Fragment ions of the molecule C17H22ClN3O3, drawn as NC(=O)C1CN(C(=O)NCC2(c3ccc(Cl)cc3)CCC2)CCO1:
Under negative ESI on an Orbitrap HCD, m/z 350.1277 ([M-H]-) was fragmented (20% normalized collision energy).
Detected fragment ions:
129.0664,100
86.0241,13
111.0559,6
41.9981,5
